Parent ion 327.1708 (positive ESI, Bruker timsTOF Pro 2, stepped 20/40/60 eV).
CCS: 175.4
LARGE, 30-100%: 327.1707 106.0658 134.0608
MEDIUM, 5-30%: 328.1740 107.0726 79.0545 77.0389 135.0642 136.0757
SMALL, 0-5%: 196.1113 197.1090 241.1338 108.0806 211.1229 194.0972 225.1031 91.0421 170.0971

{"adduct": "[M+H]+", "formula": "C19H22N2O3", "name": "methyl 3-[1-(2,6-dimethylpyridin-3-yl)-N-(2-methylphenyl)formamido]propanoate", "smiles": "COC(=O)CCN(C(=O)c1ccc(C)nc1C)c1ccccc1C"}
